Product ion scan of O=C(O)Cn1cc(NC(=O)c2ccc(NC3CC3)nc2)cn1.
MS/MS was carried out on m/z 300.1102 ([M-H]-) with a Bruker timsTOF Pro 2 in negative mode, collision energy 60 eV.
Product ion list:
strong (>30%): 91.0310 93.0465 117.0456 158.0362 184.0520
medium (5-30%): 78.0364 95.0247 129.0450 131.0601 133.0751 145.0418 159.0451
Collision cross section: 168.7
